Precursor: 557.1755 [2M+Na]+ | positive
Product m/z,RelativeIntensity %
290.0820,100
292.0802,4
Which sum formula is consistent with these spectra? C13H17NO3S
Which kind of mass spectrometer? Bruker timsTOF Pro 2
Collision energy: 20 eV
Collision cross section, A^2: 220.9
